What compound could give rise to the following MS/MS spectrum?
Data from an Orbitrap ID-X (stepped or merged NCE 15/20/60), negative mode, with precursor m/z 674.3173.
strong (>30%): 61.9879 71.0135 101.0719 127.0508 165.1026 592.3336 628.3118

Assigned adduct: [M+HCOO]-. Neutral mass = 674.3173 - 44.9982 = 629.3191 Da.
Within 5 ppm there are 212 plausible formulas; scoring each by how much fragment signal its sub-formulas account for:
C29H48ClN5O8 -0.1 ppm, 100%
C25H53Cl2N9OS2 -0.1 ppm, 100%
C25H44ClF4N9O3 -0.1 ppm, 100%
C28H48N5O9P +0.2 ppm, 100%
C24H45F2N7O10 -0.8 ppm, 100%
Coverage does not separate C29H48ClN5O8 from C28H48N5O9P; the formula is C29H48ClN5O8 (-0.1 ppm, RDBE 8).
Reading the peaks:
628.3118 C29H47ClN5O8-, loss of formic acid from the adduct (CH2O2)
592.3336 C29H46N5O8-, loss of CH3ClO2
Interpreted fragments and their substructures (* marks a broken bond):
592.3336 *CC(O)CC1OC(=O)CCNC(=O)C(C)N(C)C(=O)C(C(C)C)N(C)C(=O)C(C(C)CC)NC(=O)C2CCCN2C1=O
Superclass/class: Depsipeptides
Where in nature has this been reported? Metarhizium anisopliae
Thus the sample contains Destruxin chl (C29H48ClN5O8), drawn as CCC(C)C1NC(=O)C2CCCN2C(=O)C(CC(O)CCl)OC(=O)CCNC(=O)C(C)N(C)C(=O)C(C(C)C)N(C)C1=O.
